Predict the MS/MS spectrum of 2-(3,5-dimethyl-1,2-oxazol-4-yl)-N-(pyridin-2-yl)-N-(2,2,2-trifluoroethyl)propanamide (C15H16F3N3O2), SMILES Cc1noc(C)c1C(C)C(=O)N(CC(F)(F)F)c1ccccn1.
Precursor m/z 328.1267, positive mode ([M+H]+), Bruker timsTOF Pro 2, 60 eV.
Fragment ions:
* 67.042	0.08 [C4H5N+]
* 78.034	0.25 [C5H4N+]
* 82.065	1.00 [C5H8N+]
* 107.061	0.22 [C6H7N2+]
* 124.076	0.09 [C7H10NO+]
* 137.051	0.12 [C7H6FN2+]
* 157.057	0.20 [C7H7F2N2+]
* 177.064	0.14 [C7H8F3N2+]
